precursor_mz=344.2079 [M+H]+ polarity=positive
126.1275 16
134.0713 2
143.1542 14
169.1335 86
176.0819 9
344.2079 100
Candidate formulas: C18H25N5O2 (-0.6 ppm), C13H26ClN9 (+1.9 ppm), C17H29NO6 (+3.3 ppm), C12H31Cl2N7 (-3.4 ppm), C15H26FN5O3 (-3.9 ppm); 14 CHNOPSFCl formulas within 5 ppm
Which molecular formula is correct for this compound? C18H25N5O2
Label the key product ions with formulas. 176.0819 C9H10N3O+; 169.1335 C9H17N2O+; 143.1542 C8H19N2+; 126.1275 C8H16N+
Structure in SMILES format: C1CC(CCNC(=O)Nc2cccc(-c3noc(C)n3)c2)CCN1C
MS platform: Orbitrap ID-X
Which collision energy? NCE 20
